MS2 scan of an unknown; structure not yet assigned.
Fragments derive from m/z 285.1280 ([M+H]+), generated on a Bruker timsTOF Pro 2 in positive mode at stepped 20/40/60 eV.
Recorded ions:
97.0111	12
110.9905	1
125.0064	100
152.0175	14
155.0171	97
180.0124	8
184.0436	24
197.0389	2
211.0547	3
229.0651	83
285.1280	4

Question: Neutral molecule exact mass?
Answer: 284.1195
Question: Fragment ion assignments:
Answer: 229.0651 C9H13N2O3S+, 155.0171 C7H7O2S+, 125.0064 C6H5OS+
Question: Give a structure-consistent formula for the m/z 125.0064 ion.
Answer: C6H5OS+
Question: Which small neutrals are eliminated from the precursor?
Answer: C4H8 (butene) to 229.0651
Question: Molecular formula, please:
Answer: C13H20N2O3S
Question: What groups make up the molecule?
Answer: ester; amide; methoxy; tertiary amine; thiophene
Question: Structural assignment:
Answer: COC(=O)c1sccc1CN(CC(N)=O)C(C)(C)C
